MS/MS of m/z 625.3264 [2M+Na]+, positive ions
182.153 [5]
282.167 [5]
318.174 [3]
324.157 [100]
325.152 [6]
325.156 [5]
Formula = C18H23NO3
Name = N-(2,2-dimethyloxan-4-yl)-3-ethyl-1-benzofuran-2-carboxamide
Smiles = CCc1c(C(=O)NC2CCOC(C)(C)C2)oc2ccccc12
Instrument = Bruker timsTOF Pro 2
Collision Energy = 60 eV
Ccs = 262.8
